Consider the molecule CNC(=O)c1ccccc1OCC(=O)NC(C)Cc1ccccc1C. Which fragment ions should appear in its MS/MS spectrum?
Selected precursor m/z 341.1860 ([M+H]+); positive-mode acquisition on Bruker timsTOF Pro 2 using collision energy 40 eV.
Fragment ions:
{105.070, 100 [C8H9+]; 121.029, 8 [C7H5O2+]; 133.102, 7 [C10H13+]}
